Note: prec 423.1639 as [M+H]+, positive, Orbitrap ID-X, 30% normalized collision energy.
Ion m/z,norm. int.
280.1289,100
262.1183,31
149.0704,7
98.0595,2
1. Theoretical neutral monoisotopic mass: 422.1566
2. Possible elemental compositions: C20H21F3N4O3 (+0.1 ppm), C17H30F4O3S2 (-1.5 ppm), C16H25F6N2O2P (+2.0 ppm); 96 CHNOPSFCl formulas within 5 ppm
3. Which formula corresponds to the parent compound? C20H21F3N4O3
4. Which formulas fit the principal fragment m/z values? 262.1183 C13H16N3O3+; 149.0704 C8H9N2O+
5. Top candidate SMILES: O=C(Cn1nc(C(=O)N2CCOCC2)cc1C1CC1)Nc1cccc(C(F)(F)F)c1
